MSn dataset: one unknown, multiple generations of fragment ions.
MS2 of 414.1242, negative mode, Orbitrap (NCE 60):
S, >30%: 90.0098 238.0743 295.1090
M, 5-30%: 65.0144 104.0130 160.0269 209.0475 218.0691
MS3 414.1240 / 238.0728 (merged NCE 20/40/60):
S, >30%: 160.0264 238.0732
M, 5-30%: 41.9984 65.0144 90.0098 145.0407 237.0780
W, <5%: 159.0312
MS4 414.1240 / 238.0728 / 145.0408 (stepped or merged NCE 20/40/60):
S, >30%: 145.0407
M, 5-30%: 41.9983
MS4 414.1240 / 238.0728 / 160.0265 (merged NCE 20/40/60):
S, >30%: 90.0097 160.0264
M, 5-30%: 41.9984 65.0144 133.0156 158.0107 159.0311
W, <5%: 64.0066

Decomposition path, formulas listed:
C19H20N5O4S-, minus C7H12O3S gives C12H8N5O-, minus C6H6 gives C6H2N5O-
1. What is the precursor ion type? [M-H]-
2. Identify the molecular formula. C19H21N5O4S
3. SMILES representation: c1cc(C(=O)Nc2[nH]nc(N3CCOCC3)c2C#N)ccc1S(=O)(=O)CC1CC1
